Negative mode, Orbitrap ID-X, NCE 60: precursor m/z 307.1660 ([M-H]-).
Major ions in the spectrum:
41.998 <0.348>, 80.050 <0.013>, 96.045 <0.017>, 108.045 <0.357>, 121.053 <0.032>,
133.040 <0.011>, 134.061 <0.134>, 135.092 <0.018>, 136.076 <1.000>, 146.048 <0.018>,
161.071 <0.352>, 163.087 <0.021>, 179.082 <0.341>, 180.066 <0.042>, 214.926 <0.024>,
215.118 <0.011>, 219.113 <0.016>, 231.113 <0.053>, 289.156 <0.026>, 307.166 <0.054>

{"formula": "C16H24N2O4", "smiles": "CCc1[nH]c(=O)c(C(=O)NC2(CCO)CCOCC2)cc1C"}
